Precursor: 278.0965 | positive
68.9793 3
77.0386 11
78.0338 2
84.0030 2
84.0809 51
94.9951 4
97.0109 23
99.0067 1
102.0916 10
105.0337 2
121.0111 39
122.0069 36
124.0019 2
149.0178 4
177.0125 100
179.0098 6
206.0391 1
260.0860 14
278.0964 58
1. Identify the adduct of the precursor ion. [M+H]+
2. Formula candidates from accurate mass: C8H18F2NO5P (+0.6 ppm), C8H18F3N3S2 (-0.7 ppm), C13H15N3O2S (+2.6 ppm), C8H16ClN7S (+5.7 ppm), C9H15N3O7 (-6.4 ppm); 31 CHNOPSFCl formulas within 10 ppm
3. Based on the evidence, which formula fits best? C13H15N3O2S
4. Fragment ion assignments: 260.0860 C13H14N3OS+; 177.0125 C8H5N2OS+; 149.0178 C7H5N2S+; 102.0916 C5H12NO+; 84.0809 C5H10N+
5. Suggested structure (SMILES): O=C(c1cc(-c2cccs2)n[nH]1)N1CCCC1CO
6. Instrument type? Bruker timsTOF Pro 2
7. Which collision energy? stepped 20/40/60 eV
8. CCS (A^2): 162.6
